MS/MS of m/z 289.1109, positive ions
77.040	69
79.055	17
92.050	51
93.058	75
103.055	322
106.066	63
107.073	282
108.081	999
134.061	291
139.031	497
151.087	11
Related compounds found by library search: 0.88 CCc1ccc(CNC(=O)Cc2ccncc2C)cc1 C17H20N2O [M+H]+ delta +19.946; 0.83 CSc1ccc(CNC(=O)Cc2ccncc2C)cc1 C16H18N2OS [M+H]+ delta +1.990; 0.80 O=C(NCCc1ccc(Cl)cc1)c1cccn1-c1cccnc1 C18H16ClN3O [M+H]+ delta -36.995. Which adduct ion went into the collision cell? [M+H]+. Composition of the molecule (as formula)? C16H17ClN2O. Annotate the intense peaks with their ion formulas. 139.031 C8H8Cl+, 134.061 C8H8NO+, 108.081 C7H10N+, 107.073 C7H9N+, 106.066 C7H8N+, 103.055 C8H7+, 93.058 C6H7N+, 77.040 C6H5+. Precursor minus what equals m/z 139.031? C8H10N2O. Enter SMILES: Cc1cnccc1CC(=O)NC(C)c1ccccc1Cl. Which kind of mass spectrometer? Bruker timsTOF Pro 2. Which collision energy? 40 eV. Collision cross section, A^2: 172.1.
